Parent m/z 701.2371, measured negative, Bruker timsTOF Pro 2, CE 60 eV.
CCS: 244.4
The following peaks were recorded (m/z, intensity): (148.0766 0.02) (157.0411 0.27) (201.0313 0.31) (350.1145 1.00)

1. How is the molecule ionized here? [2M-H]-
2. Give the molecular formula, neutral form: C19H17N3O4
3. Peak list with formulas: 350.1145 C19H16N3O4-; 201.0313 C10H5N2O3-; 157.0411 C9H5N2O-
4. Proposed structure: C(=O)(Cn1c(=O)[nH]c2ccccc2c1=O)N1CCc2ccc(O)cc2C1
